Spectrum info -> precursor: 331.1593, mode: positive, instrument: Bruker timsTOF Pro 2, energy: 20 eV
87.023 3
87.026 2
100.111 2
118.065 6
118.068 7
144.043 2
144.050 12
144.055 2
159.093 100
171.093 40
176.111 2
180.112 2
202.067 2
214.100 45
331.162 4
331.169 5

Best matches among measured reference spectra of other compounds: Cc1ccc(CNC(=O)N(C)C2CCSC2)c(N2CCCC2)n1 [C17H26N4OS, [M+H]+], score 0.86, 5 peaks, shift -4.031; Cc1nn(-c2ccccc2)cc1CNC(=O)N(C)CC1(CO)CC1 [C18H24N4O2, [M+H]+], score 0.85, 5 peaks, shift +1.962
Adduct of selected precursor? [M+H]+
Neutral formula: C17H22N4OS
Annotated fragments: 171.093 C11H11N2+; 159.093 C10H11N2+; 144.050 C6H10NOS+; 118.068 C5H12NS+
In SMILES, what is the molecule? CN(C(=O)NCc1cn(C)nc1-c1ccccc1)C1CCSC1
